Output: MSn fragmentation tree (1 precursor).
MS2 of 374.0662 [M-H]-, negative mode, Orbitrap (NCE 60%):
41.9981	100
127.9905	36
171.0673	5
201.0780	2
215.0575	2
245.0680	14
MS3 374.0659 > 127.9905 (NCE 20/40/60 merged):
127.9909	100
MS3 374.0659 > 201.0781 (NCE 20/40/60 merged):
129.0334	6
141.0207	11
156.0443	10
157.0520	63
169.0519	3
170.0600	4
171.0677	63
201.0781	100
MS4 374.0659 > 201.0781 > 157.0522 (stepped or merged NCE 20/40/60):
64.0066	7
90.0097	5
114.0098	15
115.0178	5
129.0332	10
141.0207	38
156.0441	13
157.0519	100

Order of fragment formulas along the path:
C16H13ClN5O4- -(C11H10N4O3)-> C5H3ClNO-
C16H13ClN5O4- -(C6H4ClNO3)-> C10H9N4O-
Question: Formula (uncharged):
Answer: C16H14ClN5O4
Question: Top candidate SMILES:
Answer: Cn1c(=O)[nH]c(=O)c2cc(C(=O)NCCOc3ncccc3Cl)cnc21
